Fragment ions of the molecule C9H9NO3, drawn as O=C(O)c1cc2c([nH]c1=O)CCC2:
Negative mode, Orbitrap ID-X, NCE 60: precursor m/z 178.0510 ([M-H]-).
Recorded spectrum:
132.0448;100 (C8H6NO-),134.0604;52 (C8H8NO-),104.0500;10 (C7H6N-),
131.0370;9 (C8H5NO-)
